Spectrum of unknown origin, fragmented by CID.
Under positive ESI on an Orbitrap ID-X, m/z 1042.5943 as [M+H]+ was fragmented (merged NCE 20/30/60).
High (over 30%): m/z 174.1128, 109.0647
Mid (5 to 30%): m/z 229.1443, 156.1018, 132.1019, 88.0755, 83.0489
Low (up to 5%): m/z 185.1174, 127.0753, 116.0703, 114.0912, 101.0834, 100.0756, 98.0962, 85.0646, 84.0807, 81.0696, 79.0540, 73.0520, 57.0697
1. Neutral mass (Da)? 1041.5872
2. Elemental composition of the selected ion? C53H88NO19+
3. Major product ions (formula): 229.1443 C12H21O4+, 109.0647 C7H9O+, 83.0489 C5H7O+
4. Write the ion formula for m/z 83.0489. C5H7O+
5. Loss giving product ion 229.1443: C41H67NO15
6. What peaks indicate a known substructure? 57.0697 = butyl cation
7. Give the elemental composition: C53H87NO19
8. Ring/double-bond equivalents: 11
9. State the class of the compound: Carbohydrates and carbohydrate conjugates
10. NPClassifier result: Polyketides > Macrolides > Tylosins
11. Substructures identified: ester, lactone, ketone, aldehyde, alcohol, methoxy, tertiary amine
12. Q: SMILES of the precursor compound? CCC1OC(=O)CC(OC(C)=O)C(C)C(OC2OC(C)C(OC3CC(C)(O)C(OC(=O)CC(C)C)C(C)O3)C(N(C)C)C2O)C(CC=O)CC(C)C(=O)C=CC(C)=CC1COC1OC(C)C(O)C(OC)C1OC
13. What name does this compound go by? Tylvalosin
